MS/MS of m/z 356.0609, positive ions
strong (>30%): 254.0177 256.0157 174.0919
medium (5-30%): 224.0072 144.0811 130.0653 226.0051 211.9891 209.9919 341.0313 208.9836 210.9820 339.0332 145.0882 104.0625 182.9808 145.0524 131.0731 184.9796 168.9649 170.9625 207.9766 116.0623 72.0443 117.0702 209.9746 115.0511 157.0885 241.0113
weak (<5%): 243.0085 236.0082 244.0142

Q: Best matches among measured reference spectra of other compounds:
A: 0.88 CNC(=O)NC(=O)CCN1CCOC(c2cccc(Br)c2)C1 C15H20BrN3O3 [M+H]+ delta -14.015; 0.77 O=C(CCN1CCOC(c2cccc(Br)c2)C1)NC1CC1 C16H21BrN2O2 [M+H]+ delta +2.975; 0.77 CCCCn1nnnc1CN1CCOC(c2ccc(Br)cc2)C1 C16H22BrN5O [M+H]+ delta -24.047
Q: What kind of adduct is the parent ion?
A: [M+H]+
Q: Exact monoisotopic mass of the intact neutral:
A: 355.0532
Q: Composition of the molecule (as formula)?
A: C14H18BrN3O3
Q: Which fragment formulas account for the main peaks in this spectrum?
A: 254.0177 C11H13BrNO+, 224.0072 C10H11BrN+, 174.0919 C11H12NO+
Q: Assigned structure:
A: NC(=O)NC(=O)CCN1CCOC(c2ccc(Br)cc2)C1
Q: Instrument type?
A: Bruker timsTOF Pro 2
Q: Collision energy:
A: 40 eV
Q: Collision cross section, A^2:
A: 179.8
